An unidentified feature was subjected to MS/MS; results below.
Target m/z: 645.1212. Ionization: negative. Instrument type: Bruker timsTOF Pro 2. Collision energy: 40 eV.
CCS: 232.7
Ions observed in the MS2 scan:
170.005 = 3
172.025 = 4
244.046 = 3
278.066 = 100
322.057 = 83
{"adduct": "[2M-H]-", "neutral_mass": "323.0639", "formula": "C12H15F2NO5S", "groups": "carboxylic acid; methoxy; sulfonamide; benzene ring", "smiles": "CCN(CC(F)F)S(=O)(=O)c1ccc(C(=O)O)cc1OC"}
